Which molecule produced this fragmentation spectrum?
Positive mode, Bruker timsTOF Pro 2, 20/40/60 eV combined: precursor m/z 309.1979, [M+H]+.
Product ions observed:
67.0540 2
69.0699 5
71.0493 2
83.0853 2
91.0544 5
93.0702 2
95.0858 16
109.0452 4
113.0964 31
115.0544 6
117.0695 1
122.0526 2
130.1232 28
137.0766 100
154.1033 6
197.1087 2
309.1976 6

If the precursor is [M+H]+, then M = 309.1979 - 1.0073 = 308.1906 Da.
Exam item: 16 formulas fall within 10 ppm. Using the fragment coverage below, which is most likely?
C17H25FN2O2 +2.0 ppm, 96%
C17H28N2OS -5.2 ppm, 44%
C20H24N2O +5.7 ppm, 44%
m/z 137.0766 fits C17H25FN2O2 (as C9H10F+) and rules out C20H24N2O.
The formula C17H25FN2O2 best accounts for the observed fragments, at +2.0 ppm and RDBE 6.
Main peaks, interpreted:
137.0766 C9H10F+, loss of C8H16N2O2
130.1232 C7H16NO+, loss of C10H10FNO
115.0544 C9H7+, loss of C8H19FN2O2
113.0964 C7H13O+, loss of C10H13FN2O
95.0858 C7H11+, loss of C10H15FN2O2
Product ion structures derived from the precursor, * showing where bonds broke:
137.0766 *Cc1cc(C)c(F)c(C)c1
130.1232 *NC(C)C1CCOCC1
115.0544 *Cc1cc(C)c(*)c(C)c1
113.0964 *C(C)C1CCOCC1
Result: 3-[(4-fluoro-3,5-dimethylphenyl)methyl]-1-[1-(oxan-4-yl)ethyl]urea | C17H25FN2O2 | Cc1cc(CNC(=O)NC(C)C2CCOCC2)cc(C)c1F
Some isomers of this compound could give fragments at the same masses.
